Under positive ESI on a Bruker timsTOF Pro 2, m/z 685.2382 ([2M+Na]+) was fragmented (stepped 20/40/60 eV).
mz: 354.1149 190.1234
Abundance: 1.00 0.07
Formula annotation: C18H21NO3S. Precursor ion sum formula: C36H42N2NaO6S2+. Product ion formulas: 190.1234 C12H16NO+. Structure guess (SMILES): CC(C)CNC(=O)c1ccccc1CS(=O)(=O)c1ccccc1.
